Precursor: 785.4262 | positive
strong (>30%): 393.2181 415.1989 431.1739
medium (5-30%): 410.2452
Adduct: [2M+H]+
Formula: C24H28N2O3
Fragments: 393.2181 C24H29N2O3+
Rdbe: 12
Instrument: Bruker timsTOF Pro 2
Collision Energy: 20 eV
Ccs: 281.7
